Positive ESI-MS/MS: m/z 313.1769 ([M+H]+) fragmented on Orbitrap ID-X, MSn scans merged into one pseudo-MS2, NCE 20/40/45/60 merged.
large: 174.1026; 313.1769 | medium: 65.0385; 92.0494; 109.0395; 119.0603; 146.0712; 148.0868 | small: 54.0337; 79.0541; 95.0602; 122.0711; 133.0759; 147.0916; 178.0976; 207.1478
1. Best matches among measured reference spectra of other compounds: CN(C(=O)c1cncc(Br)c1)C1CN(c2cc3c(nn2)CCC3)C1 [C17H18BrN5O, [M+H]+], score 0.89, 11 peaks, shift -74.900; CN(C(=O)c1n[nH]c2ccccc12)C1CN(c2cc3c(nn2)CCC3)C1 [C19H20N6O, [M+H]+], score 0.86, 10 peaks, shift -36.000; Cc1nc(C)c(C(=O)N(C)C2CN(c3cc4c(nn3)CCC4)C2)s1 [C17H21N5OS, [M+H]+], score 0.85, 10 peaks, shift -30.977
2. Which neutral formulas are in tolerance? C16H20N6O (-0.8 ppm), C21H22F2 (+2.1 ppm), C14H30FO2PS (+2.6 ppm), C13H29FN2OS2 (-2.9 ppm); 15 CHNOPSFCl formulas within 5 ppm
3. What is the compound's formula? C16H20N6O
4. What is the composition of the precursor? C16H21N6O+
5. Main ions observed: 174.1026 C10H12N3+, 146.0712 C8H8N3+, 109.0395 C5H5N2O+
6. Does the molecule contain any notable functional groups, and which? amide; pyrazole
7. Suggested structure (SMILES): CN(C(=O)c1ccnn1C)C1CN(c2cc3c(nn2)CCC3)C1
8. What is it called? N-(1-{5H,6H,7H-cyclopenta[c]pyridazin-3-yl}azetidin-3-yl)-N,1-dimethyl-1H-pyrazole-5-carboxamide
